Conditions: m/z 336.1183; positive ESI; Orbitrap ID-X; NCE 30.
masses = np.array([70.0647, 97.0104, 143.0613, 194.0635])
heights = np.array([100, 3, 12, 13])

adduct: [M+H]+
candidate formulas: C9H18FN9S2 (-0.1 ppm), C18H22ClNOS (-0.1 ppm), C16H15F6N (+0.5 ppm), C16H18FN3O2S (+1.9 ppm), C15H20ClF2NO3 (+3.1 ppm); 30 CHNOPSFCl formulas within 5 ppm
formula: C16H18FN3O2S
diagnostic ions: 70.0647 = pyrrolinium (proline/pyrrolidine immonium)
groups: amide, pyrrolidine, thiophene, pyrimidine, aryl fluoride
smiles: CCc1ncnc(OC2CCN(C(=O)Cc3ccsc3)C2)c1F
